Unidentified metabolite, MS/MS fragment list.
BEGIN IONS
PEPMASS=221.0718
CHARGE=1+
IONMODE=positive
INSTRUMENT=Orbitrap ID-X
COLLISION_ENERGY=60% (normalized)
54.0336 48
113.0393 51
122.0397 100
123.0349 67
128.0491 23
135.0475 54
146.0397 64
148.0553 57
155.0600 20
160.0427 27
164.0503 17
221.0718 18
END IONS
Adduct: [M+H]+
Formula: C11H9FN2O2
Smiles: Cc1cn(-c2ccc(F)cc2)nc1C(=O)O
Name: 1-(4-fluorophenyl)-4-methyl-1H-pyrazole-3-carboxylic acid
